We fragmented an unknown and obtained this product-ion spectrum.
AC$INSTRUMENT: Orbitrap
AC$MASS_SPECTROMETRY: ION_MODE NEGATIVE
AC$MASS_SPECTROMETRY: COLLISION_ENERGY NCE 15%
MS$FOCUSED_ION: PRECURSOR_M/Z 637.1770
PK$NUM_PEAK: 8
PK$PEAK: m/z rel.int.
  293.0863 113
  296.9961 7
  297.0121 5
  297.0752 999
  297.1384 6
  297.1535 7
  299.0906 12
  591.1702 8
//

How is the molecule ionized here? [M+HCOO]-. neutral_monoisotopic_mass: 592.1792. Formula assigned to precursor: C29H33O16-. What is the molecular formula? C28H32O14. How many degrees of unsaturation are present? 13. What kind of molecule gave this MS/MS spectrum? Isoflavonoids / Isoflavonoid O-glycosides. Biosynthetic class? Shikimates and Phenylpropanoids > Isoflavonoids. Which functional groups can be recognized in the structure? alcohol; methoxy; glycoside; benzene ring. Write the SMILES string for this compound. COc1ccc(-c2coc3cc(OC4OC(COC5OCC(O)(CO)C5O)C(O)C(O)C4O)c(OC)cc3c2=O)cc1. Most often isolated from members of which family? Rutaceae.
